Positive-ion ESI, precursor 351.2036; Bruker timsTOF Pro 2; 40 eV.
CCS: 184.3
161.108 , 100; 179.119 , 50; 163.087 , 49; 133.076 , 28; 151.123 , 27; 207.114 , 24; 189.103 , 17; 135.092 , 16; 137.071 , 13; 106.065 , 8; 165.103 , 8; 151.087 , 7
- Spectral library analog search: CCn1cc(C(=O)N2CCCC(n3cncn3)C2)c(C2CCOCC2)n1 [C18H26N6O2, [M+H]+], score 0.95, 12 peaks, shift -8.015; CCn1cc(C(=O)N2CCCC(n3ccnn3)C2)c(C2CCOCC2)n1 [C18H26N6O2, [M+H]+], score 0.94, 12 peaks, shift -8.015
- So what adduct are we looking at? [M+H]+
- What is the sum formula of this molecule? C17H26N4O4
- Label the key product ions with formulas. 207.114 C11H15N2O2+, 189.103 C11H13N2O+, 179.119 C10H15N2O+, 163.087 C9H11N2O+, 161.108 C10H13N2+, 151.123 C9H15N2+, 135.092 C8H11N2+, 133.076 C8H9N2+
- Output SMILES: c1(C(=O)N2CCOC(C(=O)NC)C2)cn(CC)nc1C1CCOCC1
